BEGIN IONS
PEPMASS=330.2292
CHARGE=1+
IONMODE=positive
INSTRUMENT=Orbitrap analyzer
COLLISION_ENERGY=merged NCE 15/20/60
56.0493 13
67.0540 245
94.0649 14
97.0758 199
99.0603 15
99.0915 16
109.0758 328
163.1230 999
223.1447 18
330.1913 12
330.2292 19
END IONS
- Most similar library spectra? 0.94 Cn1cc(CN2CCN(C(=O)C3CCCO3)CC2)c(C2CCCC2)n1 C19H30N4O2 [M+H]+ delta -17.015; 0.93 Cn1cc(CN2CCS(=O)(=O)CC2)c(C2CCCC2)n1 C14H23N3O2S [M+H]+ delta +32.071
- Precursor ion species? [M+H]+
- Neutral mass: 329.2216
- Chemical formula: C18H27N5O
- Annotated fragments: 163.1230 C10H15N2+, 109.0758 C6H9N2+, 97.0758 C5H9N2+, 67.0540 C5H7+
- Structure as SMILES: Cc1noc(C2CCN(Cc3cn(C)nc3C3CCCC3)CC2)n1
